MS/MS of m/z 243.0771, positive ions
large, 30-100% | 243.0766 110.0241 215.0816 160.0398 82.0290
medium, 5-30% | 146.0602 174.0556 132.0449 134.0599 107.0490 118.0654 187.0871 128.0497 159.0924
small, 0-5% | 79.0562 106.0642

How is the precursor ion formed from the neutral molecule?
[M+H-H2O]+
Which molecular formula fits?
C13H12N2O4
What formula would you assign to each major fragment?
215.0816 C12H11N2O2+; 160.0398 C9H6NO2+; 110.0241 C5H4NO2+
Tentative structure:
Cc1cc(C(=O)Nc2ccc(C)c(C(=O)O)c2)on1
What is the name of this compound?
2-methyl-5-(3-methyl-1,2-oxazole-5-amido)benzoic acid
Instrument:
Bruker timsTOF Pro 2
CE:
20 eV
CCS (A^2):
154.4
